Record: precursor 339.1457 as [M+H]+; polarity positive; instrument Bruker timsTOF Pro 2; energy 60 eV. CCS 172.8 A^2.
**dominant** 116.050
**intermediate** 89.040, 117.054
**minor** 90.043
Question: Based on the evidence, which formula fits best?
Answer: C18H18N4O3
Question: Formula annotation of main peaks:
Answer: 116.050 C8H6N+, 89.040 C7H5+
Question: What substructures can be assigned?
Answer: lactam, nitrile, benzene ring
Question: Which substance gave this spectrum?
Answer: 3-({2-oxo-5-[3-(oxolan-3-yl)-1,2,4-oxadiazol-5-yl]pyrrolidin-1-yl}methyl)benzonitrile
Question: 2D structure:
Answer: N#Cc1cccc(CN2C(=O)CCC2c2nc(C3CCOC3)no2)c1
